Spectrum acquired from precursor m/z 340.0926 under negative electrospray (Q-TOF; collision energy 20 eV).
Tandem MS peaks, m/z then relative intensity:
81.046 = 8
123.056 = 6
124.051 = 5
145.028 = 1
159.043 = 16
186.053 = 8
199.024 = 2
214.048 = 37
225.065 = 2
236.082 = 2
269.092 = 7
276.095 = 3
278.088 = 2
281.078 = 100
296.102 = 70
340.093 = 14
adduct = [M-H]-
precursor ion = C15H13F3N3O3-
neutral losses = CO2 (carbon dioxide) to 296.102
formula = C15H14F3N3O3
rdbe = 9
smiles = CN(Cc1cccc(C(F)(F)F)c1)C(=O)c1c(C(=O)O)cnn1C
